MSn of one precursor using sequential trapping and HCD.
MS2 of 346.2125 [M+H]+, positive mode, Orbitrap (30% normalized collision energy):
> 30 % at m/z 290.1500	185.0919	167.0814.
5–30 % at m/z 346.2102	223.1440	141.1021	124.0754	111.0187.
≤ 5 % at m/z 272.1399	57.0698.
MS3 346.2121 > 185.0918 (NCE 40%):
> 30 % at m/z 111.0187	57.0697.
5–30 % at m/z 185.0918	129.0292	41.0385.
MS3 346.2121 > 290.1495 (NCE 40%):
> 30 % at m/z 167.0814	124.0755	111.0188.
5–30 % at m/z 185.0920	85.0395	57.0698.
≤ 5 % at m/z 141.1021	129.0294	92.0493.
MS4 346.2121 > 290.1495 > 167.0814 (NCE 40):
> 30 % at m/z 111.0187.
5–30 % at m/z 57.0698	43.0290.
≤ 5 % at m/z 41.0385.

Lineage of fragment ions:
C19H28N3O3+ -(C4H8)-> C15H20N3O3+ -(C7H9NO)-> C8H11N2O2+
1. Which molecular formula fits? C19H27N3O3
2. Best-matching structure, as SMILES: COc1cccc(NC(=O)c2cn(CC(C)C)nc2OCC(C)C)c1
